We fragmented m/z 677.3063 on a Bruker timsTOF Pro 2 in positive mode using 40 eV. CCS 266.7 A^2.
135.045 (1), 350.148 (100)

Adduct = [2M+Na]+
Formula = C18H21N3O3
Fragments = 350.148 C18H21N3NaO3+
Rdbe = 10
Smiles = CCCn1nc(C(=O)N2CCCc3cc(OC)ccc32)ccc1=O
